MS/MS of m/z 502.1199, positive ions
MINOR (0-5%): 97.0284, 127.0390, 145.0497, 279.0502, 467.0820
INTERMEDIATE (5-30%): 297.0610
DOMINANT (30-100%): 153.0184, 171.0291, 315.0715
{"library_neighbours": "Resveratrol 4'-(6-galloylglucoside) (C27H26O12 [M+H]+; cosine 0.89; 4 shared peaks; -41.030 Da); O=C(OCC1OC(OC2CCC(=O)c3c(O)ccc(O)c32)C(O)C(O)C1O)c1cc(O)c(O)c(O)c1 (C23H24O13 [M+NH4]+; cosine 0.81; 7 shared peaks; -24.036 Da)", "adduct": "[M+NH4]+", "formula": "C20H20O14", "precursor_ion": "C20H24NO14+", "fragments": "315.0715 C13H15O9+; 171.0291 C7H7O5+; 153.0184 C7H5O4+", "np_class": "Shikimates and Phenylpropanoids > Phenolic acids (C6-C1)", "smiles": "O=C(OCC1OC(OC(=O)c2cc(O)c(O)c(O)c2)C(O)C(O)C1O)c1cc(O)c(O)c(O)c1", "reported_from": "Phyllanthus emblica, Terminalia chebula, among others", "instrument": "Orbitrap ID-X", "collision_energy": "15% (normalized)"}
